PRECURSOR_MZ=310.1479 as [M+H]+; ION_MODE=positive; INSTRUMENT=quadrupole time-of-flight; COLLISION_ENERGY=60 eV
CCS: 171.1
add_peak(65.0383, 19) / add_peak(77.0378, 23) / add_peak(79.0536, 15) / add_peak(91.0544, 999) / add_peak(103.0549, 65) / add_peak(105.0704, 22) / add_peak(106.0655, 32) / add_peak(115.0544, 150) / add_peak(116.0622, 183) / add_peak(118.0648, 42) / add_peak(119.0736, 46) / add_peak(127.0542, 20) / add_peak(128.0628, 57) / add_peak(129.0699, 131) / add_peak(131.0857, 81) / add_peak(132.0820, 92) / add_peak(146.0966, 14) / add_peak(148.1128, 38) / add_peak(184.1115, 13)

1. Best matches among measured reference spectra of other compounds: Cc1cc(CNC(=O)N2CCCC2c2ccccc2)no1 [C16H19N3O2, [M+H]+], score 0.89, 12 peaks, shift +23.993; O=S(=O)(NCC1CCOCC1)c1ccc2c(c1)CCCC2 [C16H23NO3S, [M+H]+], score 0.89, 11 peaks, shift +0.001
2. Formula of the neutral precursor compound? C16H23NO3S
3. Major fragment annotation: 132.0820 C9H10N+, 131.0857 C10H11+, 129.0699 C10H9+, 128.0628 C10H8+, 116.0622 C9H8+, 115.0544 C9H7+, 103.0549 C8H7+, 91.0544 C7H7+
4. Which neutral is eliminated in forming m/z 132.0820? C7H14O3S
5. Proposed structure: CCCS(=O)(=O)C(C)C(=O)NCC1(c2ccccc2)CC1
